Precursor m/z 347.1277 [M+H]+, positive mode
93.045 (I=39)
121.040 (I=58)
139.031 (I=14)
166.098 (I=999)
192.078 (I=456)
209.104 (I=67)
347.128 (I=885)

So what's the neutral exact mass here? 346.1197. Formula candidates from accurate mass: C17H19ClN4O2 (+2.2 ppm), C15H24ClN2O3P (-2.6 ppm), C9H23ClN6O4S (+4.1 ppm), C11H21ClF2N4O4 (-4.4 ppm), C14H25ClF2O3S (+6.7 ppm); 87 CHNOPSFCl formulas within 10 ppm. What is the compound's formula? C17H19ClN4O2. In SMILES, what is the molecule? CC(NC(=O)Nc1ccnc(C(=O)N(C)C)c1)c1ccc(Cl)cc1. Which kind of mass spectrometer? Bruker timsTOF Pro 2. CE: 20 eV. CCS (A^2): 184.9.
